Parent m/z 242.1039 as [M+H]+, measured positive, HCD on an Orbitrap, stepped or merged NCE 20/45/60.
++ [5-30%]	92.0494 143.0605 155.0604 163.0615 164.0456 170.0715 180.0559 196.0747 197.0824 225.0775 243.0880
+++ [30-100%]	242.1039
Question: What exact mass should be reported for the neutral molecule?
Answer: 241.0964
Question: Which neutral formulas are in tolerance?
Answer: C12H11N5O (+1.1 ppm), C9H20FNOS2 (-1.7 ppm), C8H16FNO6 (+1.9 ppm), C12H19NS2 (+3.0 ppm), C9H12FN5O2 (-3.6 ppm)
Question: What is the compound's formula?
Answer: C12H11N5O
Question: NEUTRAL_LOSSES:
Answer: H3N (ammonia) to 225.0775
Question: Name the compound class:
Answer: Organoheterocyclic compounds / Pyrrolopyrimidines
Question: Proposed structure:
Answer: Nc1nc(=O)c2[nH]cc(Cc3cccnc3)c2[nH]1
